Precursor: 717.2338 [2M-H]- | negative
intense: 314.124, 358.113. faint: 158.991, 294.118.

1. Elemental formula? C16H22FNO5S
2. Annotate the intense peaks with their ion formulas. 358.113 C16H21FNO5S-
3. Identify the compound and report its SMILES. CC(C)COC1CCN(S(=O)(=O)c2ccc(C(=O)O)c(F)c2)CC1
4. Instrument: Bruker timsTOF Pro 2
5. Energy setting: 20/40/60 eV combined
6. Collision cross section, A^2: 258.2
